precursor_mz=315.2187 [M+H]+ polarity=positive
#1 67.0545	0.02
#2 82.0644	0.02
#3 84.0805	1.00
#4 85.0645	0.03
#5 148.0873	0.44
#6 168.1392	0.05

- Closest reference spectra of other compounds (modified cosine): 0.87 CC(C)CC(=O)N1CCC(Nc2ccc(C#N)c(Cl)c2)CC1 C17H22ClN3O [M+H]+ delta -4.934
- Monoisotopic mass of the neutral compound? 314.2107
- Candidate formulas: C15H27FN4O2 (-1.2 ppm), C18H26N4O (+2.4 ppm), C8H24F2N10O (+3.7 ppm), C15H30N4OS (-8.3 ppm); 13 CHNOPSFCl formulas within 10 ppm
- Best-fit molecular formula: C18H26N4O
- Interpreted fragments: 168.1392 C10H18NO+; 148.0873 C8H10N3+; 84.0805 C5H10N+
- Diagnostic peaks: 84.0805 = tetrahydropyridinium (piperidine type)
- Structural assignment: Cc1cc(C)c(C#N)c(NC2CCN(C(=O)CC(C)C)CC2)n1
- What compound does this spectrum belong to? 4,6-dimethyl-2-{[1-(3-methylbutanoyl)piperidin-4-yl]amino}pyridine-3-carbonitrile
- Instrument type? Bruker timsTOF Pro 2
- CE: 40 eV
- Collision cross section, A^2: 177.2
